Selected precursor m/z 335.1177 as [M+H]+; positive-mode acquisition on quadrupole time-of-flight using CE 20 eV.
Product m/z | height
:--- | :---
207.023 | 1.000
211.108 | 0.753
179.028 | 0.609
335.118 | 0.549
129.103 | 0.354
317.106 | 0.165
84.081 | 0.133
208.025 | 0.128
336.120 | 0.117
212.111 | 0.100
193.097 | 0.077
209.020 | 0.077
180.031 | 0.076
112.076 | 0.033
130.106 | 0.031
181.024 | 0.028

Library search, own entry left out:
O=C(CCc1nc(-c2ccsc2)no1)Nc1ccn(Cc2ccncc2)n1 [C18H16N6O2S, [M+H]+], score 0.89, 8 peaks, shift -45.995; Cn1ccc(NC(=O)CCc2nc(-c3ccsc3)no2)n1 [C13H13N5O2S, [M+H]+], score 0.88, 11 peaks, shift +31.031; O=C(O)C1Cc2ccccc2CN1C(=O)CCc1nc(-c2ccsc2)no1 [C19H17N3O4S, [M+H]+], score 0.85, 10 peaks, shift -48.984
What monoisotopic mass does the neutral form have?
334.1100
Formula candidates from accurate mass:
C15H18N4O3S (+1.4 ppm), C13H25Cl2FO4 (-2.9 ppm), C12H22ClF3N2OS (+3.2 ppm), C12H16F2N4O5 (+4.6 ppm), C13H17F3N4OS (+8.7 ppm); 77 CHNOPSFCl formulas within 10 ppm
Which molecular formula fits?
C15H18N4O3S
Identify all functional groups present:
amide; lactam; thiophene
Predicted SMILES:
O=C(CCc1nc(-c2ccsc2)no1)NC1CCCCNC1=O
